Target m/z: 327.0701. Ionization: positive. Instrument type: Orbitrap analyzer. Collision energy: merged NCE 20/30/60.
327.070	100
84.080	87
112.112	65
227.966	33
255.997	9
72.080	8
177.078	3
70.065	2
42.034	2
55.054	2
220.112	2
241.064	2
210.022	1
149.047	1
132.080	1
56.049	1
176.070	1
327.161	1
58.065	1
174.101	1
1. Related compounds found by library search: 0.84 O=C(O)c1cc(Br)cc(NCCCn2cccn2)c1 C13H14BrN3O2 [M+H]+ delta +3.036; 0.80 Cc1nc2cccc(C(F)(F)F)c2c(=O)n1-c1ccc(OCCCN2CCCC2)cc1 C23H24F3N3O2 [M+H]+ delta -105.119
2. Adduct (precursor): [M+H]+
3. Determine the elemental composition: C14H19BrN2O2
4. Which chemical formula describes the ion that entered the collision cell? C14H20BrN2O2+
5. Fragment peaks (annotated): 255.997 C10H11BrNO2+, 227.966 C8H7BrNO2+, 112.112 C7H14N+, 84.080 C5H10N+, 72.080 C4H10N+
6. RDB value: 6
7. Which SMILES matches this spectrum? O=C(O)c1cc(Br)cc(NCCCN2CCCC2)c1
